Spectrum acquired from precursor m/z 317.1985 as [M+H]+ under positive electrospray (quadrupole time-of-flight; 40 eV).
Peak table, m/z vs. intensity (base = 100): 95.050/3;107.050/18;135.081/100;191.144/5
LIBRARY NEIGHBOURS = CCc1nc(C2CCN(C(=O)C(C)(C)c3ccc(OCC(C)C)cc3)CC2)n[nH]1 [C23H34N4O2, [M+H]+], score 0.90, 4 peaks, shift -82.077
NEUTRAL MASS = 316.1899
FORMULA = C17H24N4O2
FRAGMENTS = 191.144 C13H19O+, 135.081 C9H11O+, 107.050 C7H7O+
SMILES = CC(C)COc1ccc(C(C)(C)C(=O)NCc2nnc[nH]2)cc1
